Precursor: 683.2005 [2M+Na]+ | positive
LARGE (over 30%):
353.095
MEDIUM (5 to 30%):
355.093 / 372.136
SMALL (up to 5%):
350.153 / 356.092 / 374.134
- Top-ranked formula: C14H19FN2O4S
- What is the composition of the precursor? C28H38F2N4NaO8S2+
- Instrument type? Bruker timsTOF Pro 2
- Collision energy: 40 eV
- Collision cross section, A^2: 252.8
